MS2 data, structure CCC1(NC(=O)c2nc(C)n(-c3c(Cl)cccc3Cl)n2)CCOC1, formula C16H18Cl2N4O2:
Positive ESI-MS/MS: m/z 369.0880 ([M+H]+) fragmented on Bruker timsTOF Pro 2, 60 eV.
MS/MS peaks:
132.961 <32> 144.961 <17> 149.999 <2> 172.967 <18> 184.967 <100> 212.963 <9> 253.990 <40>
CCS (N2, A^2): 184.3
